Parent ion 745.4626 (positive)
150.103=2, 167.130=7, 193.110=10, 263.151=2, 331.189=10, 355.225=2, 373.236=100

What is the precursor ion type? [2M+H]+. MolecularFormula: C19H28N6O2. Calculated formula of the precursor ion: C38H57N12O4+. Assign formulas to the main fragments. 373.236 C19H29N6O2+; 331.189 C16H23N6O2+; 193.110 C9H13N4O+; 167.130 C8H15N4+. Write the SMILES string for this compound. CC(C)n1nccc1C1OCCC1C(=O)NCc1nnc(C2CCC2)n1C. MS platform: Bruker timsTOF Pro 2. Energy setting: 20/40/60 eV combined. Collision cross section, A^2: 264.4.
